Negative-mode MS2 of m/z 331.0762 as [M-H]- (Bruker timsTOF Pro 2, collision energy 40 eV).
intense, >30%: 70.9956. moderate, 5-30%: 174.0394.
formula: C16H16N2O4S
precursor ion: C16H15N2O4S-
fragments: 174.0394 C10H8NS-
smiles: Cc1nc(-c2ccccc2)sc1C(=O)N1CCOC(C(=O)O)C1
name: 4-(4-methyl-2-phenyl-1,3-thiazole-5-carbonyl)morpholine-2-carboxylic acid
